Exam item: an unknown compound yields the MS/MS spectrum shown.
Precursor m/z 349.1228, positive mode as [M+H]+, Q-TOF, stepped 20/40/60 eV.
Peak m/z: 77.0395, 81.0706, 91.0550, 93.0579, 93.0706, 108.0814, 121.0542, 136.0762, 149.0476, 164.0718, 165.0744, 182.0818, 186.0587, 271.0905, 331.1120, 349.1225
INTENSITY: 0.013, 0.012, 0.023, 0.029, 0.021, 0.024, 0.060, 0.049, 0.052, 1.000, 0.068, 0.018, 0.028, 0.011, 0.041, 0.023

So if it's [M+H]+, the molecule itself is 349.1228 - 1.0073 = 348.1155 Da.
Formula: C17H20N2O4S, +3.3 ppm, RDBE 9 (one of 93 candidates at 10 ppm).
Candidate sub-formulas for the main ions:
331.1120 C17H19N2O3S+, loss of water (H2O)
164.0718 C9H10NO2+, loss of C8H11NO2S
149.0476 C8H7NO2+, loss of C9H14NO2S
136.0762 C8H10NO+, loss of C9H11NO3S
Substructures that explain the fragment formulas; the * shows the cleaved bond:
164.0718 *C(=O)c1ccc(C(C)C)[nH]c1=O
136.0762 *c1ccc(C(C)C)[nH]c1=O
The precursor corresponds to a C17H20N2O4S species with structure CCc1cc(NC(=O)c2ccc(C(C)C)[nH]c2=O)sc1C(=O)OC.
